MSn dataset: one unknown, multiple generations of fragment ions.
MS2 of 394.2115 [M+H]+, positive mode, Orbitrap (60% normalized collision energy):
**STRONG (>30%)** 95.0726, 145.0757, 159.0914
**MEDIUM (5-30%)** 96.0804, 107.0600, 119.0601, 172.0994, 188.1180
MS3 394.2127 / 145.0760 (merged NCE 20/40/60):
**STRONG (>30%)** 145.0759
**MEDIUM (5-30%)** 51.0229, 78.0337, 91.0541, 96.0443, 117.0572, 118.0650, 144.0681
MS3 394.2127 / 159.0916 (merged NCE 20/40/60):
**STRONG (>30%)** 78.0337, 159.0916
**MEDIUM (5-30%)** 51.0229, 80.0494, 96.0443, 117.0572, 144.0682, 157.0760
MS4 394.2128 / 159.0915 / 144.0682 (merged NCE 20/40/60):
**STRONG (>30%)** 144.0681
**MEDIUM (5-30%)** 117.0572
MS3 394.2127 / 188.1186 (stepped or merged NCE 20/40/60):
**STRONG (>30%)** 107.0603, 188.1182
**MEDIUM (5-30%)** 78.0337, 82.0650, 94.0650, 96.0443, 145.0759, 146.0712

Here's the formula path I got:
C23H28N3O3+, minus C14H19NO3 gives C9H9N2+
C23H28N3O3+, minus C13H17NO3 gives C10H11N2+, minus CH3 gives C9H8N2+
C23H28N3O3+, minus C12H14O3 gives C11H14N3+
Which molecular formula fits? C23H27N3O3
Molecular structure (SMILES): CC1(C)Cc2cccc(OCC(=O)N3CCC4CN(c5ccccn5)CC43)c2O1
